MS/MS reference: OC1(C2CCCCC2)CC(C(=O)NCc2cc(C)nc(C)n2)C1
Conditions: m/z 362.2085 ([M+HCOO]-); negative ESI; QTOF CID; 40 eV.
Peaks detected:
[109.079:22] C6H9N2- / [121.074:110] / [121.077:57] C7H9N2- / [136.084:139] / [136.087:55] C7H10N3- / [151.113:125] C10H15O- / [162.066:129] C8H8N3O- / [163.074:48] / [174.067:60] C9H8N3O- / [179.109:190] C11H15O2- / [232.105:28] / [298.196:51] / [316.203:999] C18H26N3O2-
Ion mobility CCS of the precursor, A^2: 196.9
